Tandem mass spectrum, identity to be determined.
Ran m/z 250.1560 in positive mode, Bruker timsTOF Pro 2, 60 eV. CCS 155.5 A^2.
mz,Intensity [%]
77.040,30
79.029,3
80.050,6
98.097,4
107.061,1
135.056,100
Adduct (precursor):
[M+H]+
Chemical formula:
C13H19N3O2
Structure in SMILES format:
C1(C)CC(O)CN(C(=O)c2n[nH]c3c2CCC3)C1
Assigned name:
1-{1H,4H,5H,6H-cyclopenta[c]pyrazole-3-carbonyl}-5-methylpiperidin-3-ol
